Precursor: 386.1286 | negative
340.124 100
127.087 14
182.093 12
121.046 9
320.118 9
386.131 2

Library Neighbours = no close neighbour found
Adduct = [M+HCOO]-
Neutral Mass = 341.1306
Candidate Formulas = C16H21ClFN3O2 (-0.7 ppm), C9H21ClFN9S (-2.7 ppm), C13H19N5O6 (-9.2 ppm), C9H15F4N9O (-9.3 ppm), C20H23NS2 (+9.4 ppm); 53 CHNOPSFCl formulas within 10 ppm
Formula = C16H21ClFN3O2
Neutral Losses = CH2O2 (formic acid from the adduct) to 340.124
Smiles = CC(NCC(=O)N1CCCC(C(N)=O)C1)c1ccc(F)c(Cl)c1
Instrument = Bruker timsTOF Pro 2
Collision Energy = 20/40/60 eV combined
Ccs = 188.2
